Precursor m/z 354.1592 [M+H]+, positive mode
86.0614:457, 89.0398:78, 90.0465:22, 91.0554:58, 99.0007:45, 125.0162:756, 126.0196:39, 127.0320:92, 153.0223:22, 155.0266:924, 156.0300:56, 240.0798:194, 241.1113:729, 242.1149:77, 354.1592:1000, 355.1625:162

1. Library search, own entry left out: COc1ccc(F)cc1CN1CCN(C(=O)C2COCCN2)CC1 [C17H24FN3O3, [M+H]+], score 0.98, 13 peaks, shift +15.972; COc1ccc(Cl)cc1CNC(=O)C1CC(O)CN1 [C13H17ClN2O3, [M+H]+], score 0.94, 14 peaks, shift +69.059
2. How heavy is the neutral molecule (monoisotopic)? 353.1506
3. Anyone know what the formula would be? C17H24ClN3O3
4. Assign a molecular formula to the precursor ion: C17H25ClN3O3+
5. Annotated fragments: 241.1113 C12H18ClN2O+, 155.0266 C8H8ClO+, 127.0320 C7H8Cl+, 125.0162 C7H6Cl+, 86.0614 C4H8NO+
6. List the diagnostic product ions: 125.0162 = chlorobenzyl; 91.0554 = benzyl/tropylium
7. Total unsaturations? 7
8. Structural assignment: COc1ccc(Cl)cc1CN1CCN(C(=O)C2COCCN2)CC1
9. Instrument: Bruker timsTOF Pro 2
10. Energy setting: 20/40/60 eV combined
